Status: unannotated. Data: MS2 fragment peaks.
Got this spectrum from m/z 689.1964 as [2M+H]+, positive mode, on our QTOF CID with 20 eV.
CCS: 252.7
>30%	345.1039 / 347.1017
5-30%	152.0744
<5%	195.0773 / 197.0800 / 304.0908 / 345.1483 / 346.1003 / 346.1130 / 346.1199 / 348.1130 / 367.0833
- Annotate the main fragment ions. 152.0744 C5H14NO2S+
- m/z 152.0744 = C5H14NO2S+
- What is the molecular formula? C15H21ClN2O3S
- Rings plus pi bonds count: 6
- Please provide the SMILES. CC(CCS(C)(=O)=O)NC(=O)NC1CCc2cc(Cl)ccc21
